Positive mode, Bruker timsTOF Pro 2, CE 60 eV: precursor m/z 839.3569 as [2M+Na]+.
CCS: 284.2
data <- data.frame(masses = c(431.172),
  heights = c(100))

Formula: C19H28N4O4S
Smiles: CC(=O)Nc1ccc(S(=O)(=O)N2CCN(C(=O)N3CCC(C)CC3)CC2)cc1
